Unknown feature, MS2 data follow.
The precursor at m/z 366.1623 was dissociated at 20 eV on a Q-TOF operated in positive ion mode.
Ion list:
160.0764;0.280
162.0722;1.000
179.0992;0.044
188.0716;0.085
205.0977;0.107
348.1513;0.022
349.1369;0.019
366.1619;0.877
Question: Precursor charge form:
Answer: [M+H]+
Question: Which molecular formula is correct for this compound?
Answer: C21H20FN3O2
Question: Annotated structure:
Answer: c1cccc2c1N(C)C(=O)CC2C(=O)NCCc1c[nH]c2ccc(F)cc12
